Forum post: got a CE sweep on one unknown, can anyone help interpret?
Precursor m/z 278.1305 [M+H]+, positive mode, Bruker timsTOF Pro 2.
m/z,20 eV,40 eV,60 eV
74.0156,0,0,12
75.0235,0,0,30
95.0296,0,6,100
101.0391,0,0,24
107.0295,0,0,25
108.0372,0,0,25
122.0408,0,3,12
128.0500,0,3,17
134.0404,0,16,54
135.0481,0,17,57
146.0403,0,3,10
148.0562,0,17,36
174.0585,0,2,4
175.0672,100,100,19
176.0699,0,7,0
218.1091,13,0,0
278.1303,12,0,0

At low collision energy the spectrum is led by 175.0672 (C10H8FN2+); at high energy, 95.0296 (C6H4F+) takes over.
Q: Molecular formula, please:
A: C14H16FN3O2
Q: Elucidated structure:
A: CN(CCC(=O)O)Cc1ccn(-c2cccc(F)c2)n1
